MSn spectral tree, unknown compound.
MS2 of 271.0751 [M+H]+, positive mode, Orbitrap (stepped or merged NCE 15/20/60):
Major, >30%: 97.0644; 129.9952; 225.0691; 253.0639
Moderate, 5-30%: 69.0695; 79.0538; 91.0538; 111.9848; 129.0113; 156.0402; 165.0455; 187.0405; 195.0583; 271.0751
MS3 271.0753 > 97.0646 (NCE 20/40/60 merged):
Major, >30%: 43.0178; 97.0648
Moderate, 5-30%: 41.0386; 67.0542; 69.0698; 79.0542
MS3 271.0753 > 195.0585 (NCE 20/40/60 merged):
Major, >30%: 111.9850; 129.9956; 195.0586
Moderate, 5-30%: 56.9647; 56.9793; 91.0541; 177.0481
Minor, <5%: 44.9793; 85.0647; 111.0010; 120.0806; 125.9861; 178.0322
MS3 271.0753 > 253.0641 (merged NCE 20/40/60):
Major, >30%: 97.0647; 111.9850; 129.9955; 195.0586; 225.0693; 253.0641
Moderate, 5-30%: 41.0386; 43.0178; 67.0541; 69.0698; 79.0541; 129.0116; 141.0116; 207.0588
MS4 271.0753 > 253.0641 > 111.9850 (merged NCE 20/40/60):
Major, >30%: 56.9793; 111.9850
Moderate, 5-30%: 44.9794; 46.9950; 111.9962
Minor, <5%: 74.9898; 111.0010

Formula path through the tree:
C11H15N2O4S+ -(C5H6N2O3S)-> C6H9O+
C11H15N2O4S+ -(C2H4O3)-> C9H11N2OS+
C11H15N2O4S+ -(H2O)-> C11H13N2O3S+ -(C7H11NO2)-> C4H2NOS+
Top-ranked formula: C11H14N2O4S. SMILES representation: O=C(NCC1(C(=O)O)CCOCC1)c1cscn1.
